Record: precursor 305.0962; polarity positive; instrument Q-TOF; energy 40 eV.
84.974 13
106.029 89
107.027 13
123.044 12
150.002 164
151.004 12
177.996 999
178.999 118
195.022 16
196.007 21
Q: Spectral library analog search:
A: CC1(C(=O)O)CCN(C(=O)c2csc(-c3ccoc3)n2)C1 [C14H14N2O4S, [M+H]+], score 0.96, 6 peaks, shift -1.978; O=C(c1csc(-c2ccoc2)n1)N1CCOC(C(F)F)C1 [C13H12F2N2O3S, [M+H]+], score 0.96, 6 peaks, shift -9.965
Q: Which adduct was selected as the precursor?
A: [M+H-NH3]+
Q: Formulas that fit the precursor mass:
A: C15H19N3O3S (+2.4 ppm), C7H15F4N7O3 (-5.5 ppm), C16H20NO4P (+7.7 ppm); 53 CHNOPSFCl formulas within 10 ppm
Q: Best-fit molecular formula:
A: C15H19N3O3S
Q: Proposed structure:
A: CCC(NC(=O)c1csc(-c2ccoc2)n1)(C(N)=O)C(C)C
Q: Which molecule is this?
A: 2-ethyl-2-{[2-(furan-3-yl)-1,3-thiazol-4-yl]formamido}-3-methylbutanamide
